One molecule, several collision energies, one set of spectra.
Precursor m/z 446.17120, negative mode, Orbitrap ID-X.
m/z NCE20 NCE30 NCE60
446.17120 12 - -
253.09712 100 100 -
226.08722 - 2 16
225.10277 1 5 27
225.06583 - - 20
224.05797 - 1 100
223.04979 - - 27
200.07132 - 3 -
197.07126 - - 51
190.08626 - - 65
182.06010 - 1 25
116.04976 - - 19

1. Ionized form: [M-H]-
2. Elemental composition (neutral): C25H25N3O5
3. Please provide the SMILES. COc1cc(CNC(=O)Nc2ccc3c(c2)C(=O)N(CC)c2ccccc2O3)ccc1OC
